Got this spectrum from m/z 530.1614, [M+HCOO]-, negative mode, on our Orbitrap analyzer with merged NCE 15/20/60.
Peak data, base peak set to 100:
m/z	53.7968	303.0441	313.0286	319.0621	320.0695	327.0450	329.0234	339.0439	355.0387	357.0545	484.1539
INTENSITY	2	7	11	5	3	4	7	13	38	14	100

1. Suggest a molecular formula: C24H25ClFN5O3
2. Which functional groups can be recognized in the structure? amide, tertiary amine, aniline nitrogen, benzene ring, morpholine, pyrimidine, aryl fluoride
3. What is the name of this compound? Canertinib
4. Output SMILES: C(=O)(C=C)Nc1cc2c(Nc3ccc(F)c(Cl)c3)ncnc2cc1OCCCN1CCOCC1
